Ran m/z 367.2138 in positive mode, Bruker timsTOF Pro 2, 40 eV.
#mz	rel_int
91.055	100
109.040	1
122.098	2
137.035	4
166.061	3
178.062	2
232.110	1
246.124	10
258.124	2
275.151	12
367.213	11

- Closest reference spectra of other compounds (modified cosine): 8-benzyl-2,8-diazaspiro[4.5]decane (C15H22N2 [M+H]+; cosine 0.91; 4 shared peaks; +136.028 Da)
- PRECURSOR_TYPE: [M+H]+
- Monoisotopic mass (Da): 366.2056
- Which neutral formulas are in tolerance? C21H26N4O2 (+2.6 ppm), C18H30N4O2S (-6.6 ppm), C11H30N10S2 (-8.5 ppm), C14H31N4O5P (+9.1 ppm), C17H22N10 (+9.9 ppm); 41 CHNOPSFCl formulas within 10 ppm
- Formula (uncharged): C21H26N4O2
- Which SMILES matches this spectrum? COc1ccc(C(=O)N2CCC3(CCN(Cc4ccccc4)C3)CC2)nn1
